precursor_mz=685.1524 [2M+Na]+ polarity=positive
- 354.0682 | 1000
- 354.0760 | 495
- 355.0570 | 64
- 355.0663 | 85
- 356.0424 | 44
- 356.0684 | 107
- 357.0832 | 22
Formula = C16H17N3OS2
Instrument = Bruker timsTOF Pro 2
Collision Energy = 20 eV
